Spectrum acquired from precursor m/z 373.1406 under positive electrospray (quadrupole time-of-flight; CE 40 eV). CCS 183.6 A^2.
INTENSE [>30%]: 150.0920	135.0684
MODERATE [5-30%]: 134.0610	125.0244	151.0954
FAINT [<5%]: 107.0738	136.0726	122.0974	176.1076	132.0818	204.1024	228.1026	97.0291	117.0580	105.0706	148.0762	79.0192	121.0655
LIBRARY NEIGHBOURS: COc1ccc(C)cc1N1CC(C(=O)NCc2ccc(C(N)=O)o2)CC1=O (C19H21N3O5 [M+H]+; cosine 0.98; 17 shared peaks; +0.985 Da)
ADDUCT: [M+H]+
FORMULA: C19H20N2O6
SMILES: C1(C(=O)NCc2ccc(C(=O)O)o2)CC(=O)N(c2cc(C)ccc2OC)C1
